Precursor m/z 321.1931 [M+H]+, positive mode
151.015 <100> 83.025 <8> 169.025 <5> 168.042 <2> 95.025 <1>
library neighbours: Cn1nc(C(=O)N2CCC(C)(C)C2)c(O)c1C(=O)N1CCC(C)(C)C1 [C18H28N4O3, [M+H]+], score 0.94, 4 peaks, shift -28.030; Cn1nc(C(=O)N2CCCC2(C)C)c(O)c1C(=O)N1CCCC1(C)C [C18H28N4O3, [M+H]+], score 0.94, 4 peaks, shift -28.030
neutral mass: 320.1848
formula: C16H24N4O3
fragments: 151.015 C6H3N2O3+
groups: amide; pyrazole
smiles: Cn1nc(C(=O)NC2(C)CCC2)c(O)c1C(=O)NC1(C)CCC1
instrument: Bruker timsTOF Pro 2
collision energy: 60 eV
